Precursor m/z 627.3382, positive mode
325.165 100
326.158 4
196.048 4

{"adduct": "[2M+Na]+", "formula": "C16H22N4O2", "groups": "urea; pyridine; morpholine; imidazole", "smiles": "CCC1(C)CN(C(=O)NCc2cn3ccccc3n2)CCO1", "name": "2-ethyl-N-({imidazo[1,2-a]pyridin-2-yl}methyl)-2-methylmorpholine-4-carboxamide", "instrument": "Bruker timsTOF Pro 2", "collision_energy": "40 eV", "ccs": "249.2"}
